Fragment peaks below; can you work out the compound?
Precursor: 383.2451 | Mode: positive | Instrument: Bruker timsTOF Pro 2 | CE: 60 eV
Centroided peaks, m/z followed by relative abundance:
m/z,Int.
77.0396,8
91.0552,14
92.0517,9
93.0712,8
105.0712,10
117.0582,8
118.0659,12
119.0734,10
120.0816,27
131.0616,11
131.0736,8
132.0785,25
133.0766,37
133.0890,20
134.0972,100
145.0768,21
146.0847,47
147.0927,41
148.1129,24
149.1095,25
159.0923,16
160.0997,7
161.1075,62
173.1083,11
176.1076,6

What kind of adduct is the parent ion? [M+H]+. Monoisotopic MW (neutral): 382.2369. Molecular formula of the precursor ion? C22H31N4O2+. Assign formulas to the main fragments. 161.1075 C10H13N2+; 149.1095 C9H13N2+; 148.1129 C10H14N+; 147.0927 C9H11N2+; 146.0847 C9H10N2+; 134.0972 C9H12N+; 133.0766 C8H9N2+; 120.0816 C8H10N+. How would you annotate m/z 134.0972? C9H12N+. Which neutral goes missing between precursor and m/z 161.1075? C12H18N2O2. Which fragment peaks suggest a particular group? 91.0552 = benzyl/tropylium. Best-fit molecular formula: C22H30N4O2. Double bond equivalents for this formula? 10. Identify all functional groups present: amide, aniline nitrogen, benzene ring, imidazole. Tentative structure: C1CN(C(=O)CCc2cccc(N(C)C)c2)C2(CCOCC2)c2ncn(C)c21.
